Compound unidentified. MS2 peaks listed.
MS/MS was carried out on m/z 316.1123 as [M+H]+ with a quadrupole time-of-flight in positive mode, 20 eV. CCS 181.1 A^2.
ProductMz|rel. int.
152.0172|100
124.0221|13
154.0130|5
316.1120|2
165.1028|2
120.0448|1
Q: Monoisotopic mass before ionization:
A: 315.1041
Q: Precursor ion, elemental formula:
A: C16H18N3O2S+
Q: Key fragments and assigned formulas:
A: 152.0172 C7H6NOS+, 124.0221 C6H6NS+
Q: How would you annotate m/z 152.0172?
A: C7H6NOS+
Q: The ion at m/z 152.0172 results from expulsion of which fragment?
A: C9H12N2O
Q: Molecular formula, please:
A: C16H17N3O2S
Q: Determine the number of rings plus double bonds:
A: 10
Q: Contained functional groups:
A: amide; thioether; benzene ring; pyridine
Q: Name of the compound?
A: N,N-dimethyl-4-[2-(pyridin-2-ylsulfanyl)acetamido]benzamide
Q: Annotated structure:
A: C(=O)(CSc1ccccn1)Nc1ccc(C(=O)N(C)C)cc1
